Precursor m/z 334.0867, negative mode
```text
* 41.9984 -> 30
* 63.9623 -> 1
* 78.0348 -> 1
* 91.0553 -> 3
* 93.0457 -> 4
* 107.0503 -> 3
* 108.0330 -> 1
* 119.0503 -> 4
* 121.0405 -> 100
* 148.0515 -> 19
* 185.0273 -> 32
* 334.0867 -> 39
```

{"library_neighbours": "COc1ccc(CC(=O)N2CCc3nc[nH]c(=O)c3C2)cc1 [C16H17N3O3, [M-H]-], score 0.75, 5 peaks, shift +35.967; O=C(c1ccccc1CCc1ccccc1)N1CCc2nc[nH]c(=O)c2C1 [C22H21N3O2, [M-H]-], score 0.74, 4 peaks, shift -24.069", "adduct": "[M-H]-", "neutral_mass": "335.0940", "formula": "C15H17N3O4S", "fragments": "185.0273 C8H9O3S-; 148.0515 C7H6N3O-; 121.0405 C6H5N2O-; 119.0503 C8H7O-; 93.0457 C5H5N2-; 41.9984 CNO-", "diagnostic_ions": "41.9984 = cyanate", "smiles": "COc1ccc(C)cc1S(=O)(=O)N1CCc2nc[nH]c(=O)c2C1", "instrument": "Orbitrap ID-X, MSn scans merged into one pseudo-MS2", "collision_energy": "merged NCE 20/30/40/60"}
